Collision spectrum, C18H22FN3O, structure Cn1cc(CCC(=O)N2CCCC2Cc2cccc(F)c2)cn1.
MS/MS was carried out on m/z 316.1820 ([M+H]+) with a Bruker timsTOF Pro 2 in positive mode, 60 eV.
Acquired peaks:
95.0609 100 C5H7N2+
109.0452 27 C7H6F+
70.0655 7 C4H8N+
109.0766 7 C6H9N2+
135.0607 7 C9H8F+
68.0496 5 C4H6N+
115.0545 4 C9H7+
133.0451 3 C9H6F+
